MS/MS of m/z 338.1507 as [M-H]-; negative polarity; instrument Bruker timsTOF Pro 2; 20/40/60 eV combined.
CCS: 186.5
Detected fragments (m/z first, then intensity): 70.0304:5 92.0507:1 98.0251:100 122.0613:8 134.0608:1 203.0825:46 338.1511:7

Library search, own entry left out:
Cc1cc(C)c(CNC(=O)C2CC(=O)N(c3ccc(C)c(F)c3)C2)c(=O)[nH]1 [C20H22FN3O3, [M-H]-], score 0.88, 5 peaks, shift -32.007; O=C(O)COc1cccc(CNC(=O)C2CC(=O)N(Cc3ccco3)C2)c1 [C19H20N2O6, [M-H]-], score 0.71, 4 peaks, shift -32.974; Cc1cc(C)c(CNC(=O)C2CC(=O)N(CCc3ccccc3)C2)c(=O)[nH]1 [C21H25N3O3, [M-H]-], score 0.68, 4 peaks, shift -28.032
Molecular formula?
C19H21N3O3
State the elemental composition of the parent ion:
C19H20N3O3-
Major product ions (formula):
203.0825 C11H11N2O2-, 122.0613 C7H8NO-, 98.0251 C4H4NO2-, 70.0304 C3H4NO-
Candidate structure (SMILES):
Cc1cc(C)c(CNC(=O)C2CC(=O)N(c3ccccc3)C2)c(=O)[nH]1
